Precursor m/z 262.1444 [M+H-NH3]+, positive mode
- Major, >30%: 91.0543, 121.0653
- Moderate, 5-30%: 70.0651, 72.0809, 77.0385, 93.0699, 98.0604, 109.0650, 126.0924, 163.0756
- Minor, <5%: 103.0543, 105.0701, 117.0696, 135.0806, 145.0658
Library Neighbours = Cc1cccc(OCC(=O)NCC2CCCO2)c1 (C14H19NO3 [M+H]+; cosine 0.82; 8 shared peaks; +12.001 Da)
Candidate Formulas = C12H23FN2O4 (-1.8 ppm), C15H22N2O3 (+2.3 ppm), C14H27ClO3 (-4.3 ppm), C13H19FN6 (-6.7 ppm), C15H22F4 (-7.5 ppm); 13 CHNOPSFCl formulas within 10 ppm
Formula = C15H22N2O3
Precursor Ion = C15H20NO3+
Fragments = 121.0653 C8H9O+, 93.0699 C7H9+, 91.0543 C7H7+
Diagnostic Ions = 77.0385 = phenyl
Rdbe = 6
Smiles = Cc1cccc(OCCC(=O)NCC(C)(C)C(N)=O)c1
Name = 2,2-dimethyl-3-[3-(3-methylphenoxy)propanamido]propanamide
Instrument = Bruker timsTOF Pro 2
Collision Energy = 40 eV
Ccs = 164.3
